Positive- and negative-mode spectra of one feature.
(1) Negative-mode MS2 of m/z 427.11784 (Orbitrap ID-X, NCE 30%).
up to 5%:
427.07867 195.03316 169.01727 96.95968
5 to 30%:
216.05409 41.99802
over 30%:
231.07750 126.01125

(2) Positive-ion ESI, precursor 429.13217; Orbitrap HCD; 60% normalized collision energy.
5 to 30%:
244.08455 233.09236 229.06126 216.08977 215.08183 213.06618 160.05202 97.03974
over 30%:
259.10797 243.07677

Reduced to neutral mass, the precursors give 428.1251 from 427.11784 as [M-H]-, 428.1249 from 429.13217 as [M+H]+.
State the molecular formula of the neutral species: C21H21ClN4O4
Note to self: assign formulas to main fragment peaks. from the [M-H]- precursor, 231.07750 C12H11N2O3-; 126.01125 C6H5ClN-; 41.99802 CNO-
Can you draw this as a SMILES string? COc1ccc(-c2ccc(=O)n(CCNC(=O)Nc3ccccc3Cl)n2)cc1OC
